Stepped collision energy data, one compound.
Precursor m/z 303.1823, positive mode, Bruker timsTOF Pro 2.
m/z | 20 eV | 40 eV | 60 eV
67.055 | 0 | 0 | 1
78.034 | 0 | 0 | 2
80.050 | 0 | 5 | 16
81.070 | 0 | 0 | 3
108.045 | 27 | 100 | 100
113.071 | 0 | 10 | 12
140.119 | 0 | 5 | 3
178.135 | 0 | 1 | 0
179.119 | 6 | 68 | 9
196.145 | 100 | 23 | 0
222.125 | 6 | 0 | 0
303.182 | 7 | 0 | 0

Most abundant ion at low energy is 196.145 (C10H18N3O+); at high energy it is 108.045 (C6H6NO+).
Which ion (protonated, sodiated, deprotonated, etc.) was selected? [M+H]+
What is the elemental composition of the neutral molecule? C16H22N4O2
Proposed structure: CCc1nnc(CC2CCC(NC(=O)c3c[nH]cc3C)C2)o1
